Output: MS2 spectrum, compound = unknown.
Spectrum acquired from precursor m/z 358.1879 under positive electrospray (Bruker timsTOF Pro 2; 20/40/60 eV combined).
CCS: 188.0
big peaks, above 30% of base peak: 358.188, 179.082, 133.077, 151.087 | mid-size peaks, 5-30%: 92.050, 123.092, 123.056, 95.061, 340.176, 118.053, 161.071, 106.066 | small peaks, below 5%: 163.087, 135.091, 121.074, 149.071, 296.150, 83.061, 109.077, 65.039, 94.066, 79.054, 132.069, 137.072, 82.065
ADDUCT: [M+H]+
FORMULA: C18H23N5O3
NAME: 1-methyl-N-[5-(morpholin-4-yl)pyridin-2-yl]-3-(oxolan-3-yl)-1H-pyrazole-4-carboxamide
SMILES: Cn1cc(C(=O)Nc2ccc(N3CCOCC3)cn2)c(C2CCOC2)n1
